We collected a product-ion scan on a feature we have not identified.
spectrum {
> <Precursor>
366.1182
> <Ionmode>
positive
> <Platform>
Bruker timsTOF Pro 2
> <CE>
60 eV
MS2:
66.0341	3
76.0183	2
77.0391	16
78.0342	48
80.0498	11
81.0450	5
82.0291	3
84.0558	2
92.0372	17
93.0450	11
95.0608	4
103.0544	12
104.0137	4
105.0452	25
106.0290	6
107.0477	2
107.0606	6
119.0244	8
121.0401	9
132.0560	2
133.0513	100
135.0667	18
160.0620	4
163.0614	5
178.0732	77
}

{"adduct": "[M+H]+", "formula": "C16H14F3N5O2", "smiles": "CC(NC(=O)c1cnc2c(c1)nnn2C)c1ccc(OC(F)(F)F)cc1"}
